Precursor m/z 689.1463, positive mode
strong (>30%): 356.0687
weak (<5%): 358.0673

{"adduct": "[2M+Na]+", "formula": "C15H15N3O4S", "instrument": "Bruker timsTOF Pro 2", "collision_energy": "20/40/60 eV combined", "ccs": "237.0"}
